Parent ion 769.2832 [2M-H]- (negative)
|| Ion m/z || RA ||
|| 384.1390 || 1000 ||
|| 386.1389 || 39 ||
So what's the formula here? C20H23N3O3S. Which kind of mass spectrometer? Bruker timsTOF Pro 2. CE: 20 eV. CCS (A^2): 268.5.
